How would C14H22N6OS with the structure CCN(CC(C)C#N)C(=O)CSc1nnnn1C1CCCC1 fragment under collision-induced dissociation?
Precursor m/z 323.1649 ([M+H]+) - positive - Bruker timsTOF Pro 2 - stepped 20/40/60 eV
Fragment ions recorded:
<peak mz="90.038" i="13.4"/>; <peak mz="111.056" i="33.4"/>; <peak mz="130.033" i="14.0"/>; <peak mz="143.064" i="18.9"/>; <peak mz="185.075" i="100.0"/>; <peak mz="211.065" i="14.9"/>; <peak mz="255.103" i="22.2"/>; <peak mz="323.165" i="30.4"/>
